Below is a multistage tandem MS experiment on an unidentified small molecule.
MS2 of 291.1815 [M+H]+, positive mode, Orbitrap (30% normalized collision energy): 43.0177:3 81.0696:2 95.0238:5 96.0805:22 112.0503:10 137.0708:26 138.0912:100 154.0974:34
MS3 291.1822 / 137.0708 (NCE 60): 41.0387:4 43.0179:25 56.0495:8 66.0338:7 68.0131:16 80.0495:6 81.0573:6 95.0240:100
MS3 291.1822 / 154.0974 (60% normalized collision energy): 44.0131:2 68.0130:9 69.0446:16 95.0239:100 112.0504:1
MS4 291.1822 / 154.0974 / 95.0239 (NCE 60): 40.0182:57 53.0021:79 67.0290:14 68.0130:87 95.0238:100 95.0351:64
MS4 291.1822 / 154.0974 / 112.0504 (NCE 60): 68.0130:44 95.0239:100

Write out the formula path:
C15H23N4O2+, minus C8H14N2O gives C7H9N2O+
C15H23N4O2+, minus C8H11NO gives C7H12N3O+, minus C3H9N gives C4H3N2O+
C15H23N4O2+, minus C8H11NO gives C7H12N3O+, minus C3H6 gives C4H6N3O+
Write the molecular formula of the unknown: C15H22N4O2
Canonical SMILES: N(C(=O)c1cnn(C(C)C)c1)C(C)(C)c1c(C)noc1C
